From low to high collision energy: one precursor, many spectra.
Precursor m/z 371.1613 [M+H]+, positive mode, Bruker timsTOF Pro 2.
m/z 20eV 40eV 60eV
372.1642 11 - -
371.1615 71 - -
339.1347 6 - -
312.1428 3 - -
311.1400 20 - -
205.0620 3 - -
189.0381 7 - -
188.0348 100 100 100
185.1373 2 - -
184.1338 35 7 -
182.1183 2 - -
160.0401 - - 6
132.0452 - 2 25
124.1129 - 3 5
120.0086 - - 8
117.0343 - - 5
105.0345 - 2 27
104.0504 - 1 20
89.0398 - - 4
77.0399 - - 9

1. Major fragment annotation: 311.1400 C18H19N2O3+; 188.0348 C10H6NO3+; 184.1338 C10H18NO2+; 132.0452 C8H6NO+; 105.0345 C7H5O+; 104.0504 C7H6N+
2. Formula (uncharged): C20H22N2O5
3. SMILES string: COC(=O)C1CC2CCCCC2N1C(=O)c1ccc(-c2ccco2)[nH]c1=O
